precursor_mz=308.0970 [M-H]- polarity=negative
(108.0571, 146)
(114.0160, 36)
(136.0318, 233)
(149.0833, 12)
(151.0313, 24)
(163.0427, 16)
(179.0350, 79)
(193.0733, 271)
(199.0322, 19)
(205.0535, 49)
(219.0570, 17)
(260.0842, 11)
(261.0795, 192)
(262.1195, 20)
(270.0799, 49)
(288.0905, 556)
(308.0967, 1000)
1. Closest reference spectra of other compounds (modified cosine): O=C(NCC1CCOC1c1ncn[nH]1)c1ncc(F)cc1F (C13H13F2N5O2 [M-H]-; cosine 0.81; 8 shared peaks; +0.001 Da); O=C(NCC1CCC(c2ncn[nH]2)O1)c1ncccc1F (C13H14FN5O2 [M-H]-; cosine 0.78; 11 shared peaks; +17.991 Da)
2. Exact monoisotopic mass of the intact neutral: 309.1037
3. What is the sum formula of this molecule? C13H13F2N5O2
4. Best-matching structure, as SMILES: c1(F)cc(F)cnc1C(=O)NCC1CCC(c2ncn[nH]2)O1
5. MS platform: Bruker timsTOF Pro 2
6. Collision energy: 20 eV
7. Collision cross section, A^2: 163.2
